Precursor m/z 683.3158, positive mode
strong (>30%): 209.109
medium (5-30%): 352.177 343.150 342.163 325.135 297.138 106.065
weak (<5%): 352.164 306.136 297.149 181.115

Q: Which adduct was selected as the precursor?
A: [2M+H]+
Q: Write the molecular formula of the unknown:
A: C19H20FN3O2
Q: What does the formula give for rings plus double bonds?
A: 11
Q: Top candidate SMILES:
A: C1CN(c2ccccc2F)C(=O)C1N(C)C(=O)C(N)c1ccccc1
Q: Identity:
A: 2-amino-N-[1-(2-fluorophenyl)-2-oxopyrrolidin-3-yl]-N-methyl-2-phenylacetamide
Q: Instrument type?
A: Bruker timsTOF Pro 2
Q: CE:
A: 40 eV
Q: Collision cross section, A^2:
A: 254.6
